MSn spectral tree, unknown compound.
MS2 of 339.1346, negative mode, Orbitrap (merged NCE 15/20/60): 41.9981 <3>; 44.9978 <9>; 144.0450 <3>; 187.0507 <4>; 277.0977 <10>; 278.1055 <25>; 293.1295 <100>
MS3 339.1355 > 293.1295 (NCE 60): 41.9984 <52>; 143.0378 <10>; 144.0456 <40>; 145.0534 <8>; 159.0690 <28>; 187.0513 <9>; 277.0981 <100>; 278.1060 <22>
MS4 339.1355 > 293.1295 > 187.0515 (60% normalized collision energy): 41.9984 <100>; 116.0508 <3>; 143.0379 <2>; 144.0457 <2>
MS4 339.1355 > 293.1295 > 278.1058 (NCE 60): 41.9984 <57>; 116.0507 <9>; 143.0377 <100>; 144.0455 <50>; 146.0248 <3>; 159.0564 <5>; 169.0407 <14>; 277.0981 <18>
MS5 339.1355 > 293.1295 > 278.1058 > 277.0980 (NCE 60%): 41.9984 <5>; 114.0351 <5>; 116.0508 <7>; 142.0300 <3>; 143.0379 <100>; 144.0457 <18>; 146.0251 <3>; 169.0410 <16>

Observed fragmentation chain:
C19H19N2O4- -(CH2O2)-> C18H17N2O2- -(C8H10)-> C10H7N2O2-
C19H19N2O4- -(CH2O2)-> C18H17N2O2- -(CH3)-> C17H14N2O2- -(H)-> C17H13N2O2-
1. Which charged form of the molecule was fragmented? [M+HCOO]-
2. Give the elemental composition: C18H18N2O2
3. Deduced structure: CC1(C)C(=O)Nc2cc(C(=O)NCc3ccccc3)ccc21
